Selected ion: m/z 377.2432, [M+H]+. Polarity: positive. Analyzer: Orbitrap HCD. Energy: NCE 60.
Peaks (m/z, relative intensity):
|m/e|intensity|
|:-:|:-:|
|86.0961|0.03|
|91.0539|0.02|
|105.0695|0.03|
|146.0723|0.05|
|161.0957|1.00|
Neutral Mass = 376.2362
Fragments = 161.0957 C11H13O+, 146.0723 C10H10O+
Formula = C21H32N2O4
Rdbe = 7
Smiles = COC(=O)C(CC(C)C)NC(=O)CCNC(=O)c1ccc(C(C)(C)C)cc1
